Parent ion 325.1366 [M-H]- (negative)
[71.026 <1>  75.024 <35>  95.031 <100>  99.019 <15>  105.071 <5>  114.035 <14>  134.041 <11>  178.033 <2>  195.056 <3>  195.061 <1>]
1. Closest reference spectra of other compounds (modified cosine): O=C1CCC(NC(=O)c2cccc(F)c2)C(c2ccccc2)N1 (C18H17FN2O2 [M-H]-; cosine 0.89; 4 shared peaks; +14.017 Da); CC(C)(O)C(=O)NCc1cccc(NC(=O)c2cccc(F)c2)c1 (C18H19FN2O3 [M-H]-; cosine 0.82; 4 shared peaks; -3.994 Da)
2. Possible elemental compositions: C21H23ClO (+0.4 ppm), C13H25Cl2FN4 (-0.5 ppm), C19H19FN2O2 (+2.5 ppm), C13H24ClFN2O4 (+9.2 ppm), C10H23ClN6O4 (-9.4 ppm); 45 CHNOPSFCl formulas within 10 ppm
3. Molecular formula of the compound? C19H19FN2O2
4. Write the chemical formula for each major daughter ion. 134.041 C8H5FN-, 114.035 C8H4N-, 105.071 C8H9-, 99.019 C3H3N2O2-, 95.031 C6H4F-, 75.024 C6H3-
5. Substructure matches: amide; benzene ring; aryl fluoride
6. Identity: 2-[(3-fluorophenyl)formamido]-N-(2-methyl-2,3-dihydro-1H-inden-2-yl)acetamide
7. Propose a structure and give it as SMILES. Fc1cccc(C(=O)NCC(=O)NC2(C)Cc3ccccc3C2)c1
8. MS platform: Bruker timsTOF Pro 2
9. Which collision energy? 60 eV
10. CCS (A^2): 181.8
